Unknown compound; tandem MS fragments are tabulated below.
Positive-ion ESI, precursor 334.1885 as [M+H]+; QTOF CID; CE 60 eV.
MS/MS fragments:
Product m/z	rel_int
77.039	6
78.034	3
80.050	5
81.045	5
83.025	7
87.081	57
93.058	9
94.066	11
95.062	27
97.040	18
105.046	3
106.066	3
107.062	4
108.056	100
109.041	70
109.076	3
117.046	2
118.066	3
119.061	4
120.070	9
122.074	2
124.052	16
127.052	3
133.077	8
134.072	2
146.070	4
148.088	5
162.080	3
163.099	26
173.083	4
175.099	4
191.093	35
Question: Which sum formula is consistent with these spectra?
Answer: C16H23N5O3
Question: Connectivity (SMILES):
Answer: COC(C(=O)N1CC(C)(c2nnc(-c3cn(C)cn3)o2)C1)C(C)C
